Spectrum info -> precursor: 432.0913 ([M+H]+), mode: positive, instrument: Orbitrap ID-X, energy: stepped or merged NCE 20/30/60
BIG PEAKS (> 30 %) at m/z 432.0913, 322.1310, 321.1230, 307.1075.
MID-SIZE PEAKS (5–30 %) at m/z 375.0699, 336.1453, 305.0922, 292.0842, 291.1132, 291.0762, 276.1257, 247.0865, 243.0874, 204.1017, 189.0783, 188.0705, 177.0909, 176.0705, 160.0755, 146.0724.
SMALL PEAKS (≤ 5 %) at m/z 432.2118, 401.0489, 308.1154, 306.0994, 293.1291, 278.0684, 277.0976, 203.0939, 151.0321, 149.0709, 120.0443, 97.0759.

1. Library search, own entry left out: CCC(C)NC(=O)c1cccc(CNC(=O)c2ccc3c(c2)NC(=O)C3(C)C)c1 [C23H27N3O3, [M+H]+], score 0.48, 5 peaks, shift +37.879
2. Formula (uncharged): C20H22BrN3O3
3. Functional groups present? methoxy; urea; benzene ring; aryl bromide
4. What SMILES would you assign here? CNC(=O)N1N=C(c2ccc(Br)cc2)c2cc(OC)c(OC)cc2CC1C
